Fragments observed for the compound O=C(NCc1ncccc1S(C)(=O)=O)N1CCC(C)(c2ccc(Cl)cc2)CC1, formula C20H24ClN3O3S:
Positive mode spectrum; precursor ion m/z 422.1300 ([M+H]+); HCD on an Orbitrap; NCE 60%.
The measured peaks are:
mass, relative abundance, annotation
213.033, 13.7, C8H9N2O3S+
210.105, 21.9, C12H17ClN+
194.073, 4.3, C11H13ClN+
170.027, 100.0, C7H8NO2S+
165.047, 2.8, C10H10Cl+
151.031, 17.1, C9H8Cl+
126.055, 9.6, 
125.015, 3.1, C7H6Cl+
98.096, 7.5, C6H12N+
80.049, 3.4, C5H6N+
56.050, 4.2, C3H6N+
